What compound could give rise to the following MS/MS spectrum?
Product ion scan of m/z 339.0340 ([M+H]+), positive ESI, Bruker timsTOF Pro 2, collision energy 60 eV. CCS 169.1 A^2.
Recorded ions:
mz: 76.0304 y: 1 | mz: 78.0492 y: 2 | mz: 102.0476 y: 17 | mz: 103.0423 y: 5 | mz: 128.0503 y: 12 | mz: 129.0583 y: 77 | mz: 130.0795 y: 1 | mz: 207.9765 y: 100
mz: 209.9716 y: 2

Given [M+H]+, one obtains M = 339.0340 - 1.0073 = 338.0267 Da.
Allowing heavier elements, C14H15BrN2O3 fits at +0.4 ppm (RDBE 8).
Annotated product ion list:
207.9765 C9H7BrN+, loss of C5H9NO3
129.0583 C9H7N+, loss of C5H9BrNO3
128.0503 C9H6N+, loss of C5H10BrNO3
Putative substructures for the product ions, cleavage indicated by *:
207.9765 *Cc1cc2cc(Br)ccc2[nH]1
129.0583 *Cc1cc2cc(*)ccc2[nH]1
128.0503 *Cc1cc2cc(*)ccc2[nH]1
The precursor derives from 2-{[(5-bromo-1H-indol-2-yl)methyl]carbamoyl}butanoic acid (C14H15BrN2O3), SMILES [nH]1c(CNC(=O)C(CC)C(=O)O)cc2cc(Br)ccc12.
